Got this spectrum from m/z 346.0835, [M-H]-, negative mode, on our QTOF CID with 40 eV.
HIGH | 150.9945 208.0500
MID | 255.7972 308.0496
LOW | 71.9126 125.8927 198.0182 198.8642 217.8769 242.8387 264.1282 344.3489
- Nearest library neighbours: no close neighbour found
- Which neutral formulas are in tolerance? C12H27ClNO2PS2 (-0.5 ppm), C12H10F5N7 (-2.9 ppm), C18H18ClNO4 (-4.8 ppm), C15H23ClNO2PS (+9.3 ppm); 90 CHNOPSFCl formulas within 10 ppm
- What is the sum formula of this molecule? C18H18ClNO4
- Predicted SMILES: Cc1oc(CN(C)C(=O)C2(c3cccc(Cl)c3)CC2)cc1C(=O)O
